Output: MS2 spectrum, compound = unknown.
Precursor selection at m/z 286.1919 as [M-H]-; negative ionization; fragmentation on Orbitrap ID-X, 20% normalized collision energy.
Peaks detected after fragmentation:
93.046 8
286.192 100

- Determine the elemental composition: C17H25N3O
- SMILES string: O=C(Nc1ccncc1)N1CCCC1CC1CCCCC1
